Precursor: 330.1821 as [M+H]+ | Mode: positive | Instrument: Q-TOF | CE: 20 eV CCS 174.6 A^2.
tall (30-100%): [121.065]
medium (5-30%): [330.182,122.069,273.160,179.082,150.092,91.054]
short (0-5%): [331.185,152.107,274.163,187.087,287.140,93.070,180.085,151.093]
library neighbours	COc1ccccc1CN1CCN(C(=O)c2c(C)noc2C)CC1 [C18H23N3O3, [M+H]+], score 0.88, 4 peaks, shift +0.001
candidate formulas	C15H24FN3O4 (-0.8 ppm), C18H23N3O3 (+2.7 ppm), C17H28ClNO3 (-2.9 ppm), C13H24ClN7O (+5.3 ppm); 35 CHNOPSFCl formulas within 10 ppm
formula	C18H23N3O3
fragments	179.082 C9H11N2O2+, 150.092 C9H12NO+, 121.065 C8H9O+, 91.054 C7H7+
groups	amide; methoxy; benzene ring; pyrazole
smiles	COc1ccccc1CN(C)C(=O)C1CCCOC1c1cn[nH]c1
